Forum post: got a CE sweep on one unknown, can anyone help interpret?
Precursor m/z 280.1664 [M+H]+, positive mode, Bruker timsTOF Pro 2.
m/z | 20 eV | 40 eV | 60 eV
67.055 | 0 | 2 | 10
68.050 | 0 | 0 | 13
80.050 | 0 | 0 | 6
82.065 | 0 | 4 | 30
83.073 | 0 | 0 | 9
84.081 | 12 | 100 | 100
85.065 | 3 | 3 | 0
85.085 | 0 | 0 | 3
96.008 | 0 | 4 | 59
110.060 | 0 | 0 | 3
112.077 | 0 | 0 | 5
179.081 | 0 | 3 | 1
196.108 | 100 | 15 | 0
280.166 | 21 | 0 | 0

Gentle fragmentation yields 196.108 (C9H14N3O2+) as the main ion, while stronger fragmentation makes 84.081 (C5H10N+) the main ion.
{"formula": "C14H21N3O3", "smiles": "CC(C)CC(=O)N1CCC(NC(=O)c2ccon2)CC1"}
